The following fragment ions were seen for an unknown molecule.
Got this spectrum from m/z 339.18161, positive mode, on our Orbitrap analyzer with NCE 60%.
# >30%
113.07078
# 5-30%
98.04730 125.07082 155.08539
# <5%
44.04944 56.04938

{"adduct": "[M+H]+", "formula": "C19H22N4O2", "rdbe": "11", "smiles": "COc1nn(C)cc1CNC(=O)NC(C)c1cccc2ccccc12"}
